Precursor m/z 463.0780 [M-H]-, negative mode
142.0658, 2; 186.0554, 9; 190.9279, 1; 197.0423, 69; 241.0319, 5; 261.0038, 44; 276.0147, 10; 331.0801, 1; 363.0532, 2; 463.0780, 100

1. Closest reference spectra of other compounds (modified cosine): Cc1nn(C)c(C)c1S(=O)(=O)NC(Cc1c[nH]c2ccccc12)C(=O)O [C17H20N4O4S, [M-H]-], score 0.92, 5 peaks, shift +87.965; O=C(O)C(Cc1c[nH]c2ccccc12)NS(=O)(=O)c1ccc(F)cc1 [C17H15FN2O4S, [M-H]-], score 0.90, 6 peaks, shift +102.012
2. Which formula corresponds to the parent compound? C24H20N2O4S2
3. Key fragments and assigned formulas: 276.0147 C13H10NO2S2-; 261.0038 C13H9O2S2-; 186.0554 C11H8NO2-
4. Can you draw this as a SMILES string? Cc1ccc(C#Cc2ccc(S(=O)(=O)NC(Cc3c[nH]c4ccccc34)C(=O)O)s2)cc1
5. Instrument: Orbitrap ID-X
6. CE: NCE 20
